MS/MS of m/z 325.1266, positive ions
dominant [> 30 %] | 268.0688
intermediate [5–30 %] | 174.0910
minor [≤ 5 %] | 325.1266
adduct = [M+H]+
formula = C15H15F3N4O
fragments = 268.0688 C12H9F3N3O+, 174.0910 C11H12NO+
rdbe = 9
smiles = Nc1cn(Cc2ccc(C(=O)NC3CC3)cc2)nc1C(F)(F)F
instrument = Orbitrap ID-X
collision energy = 15% (normalized)
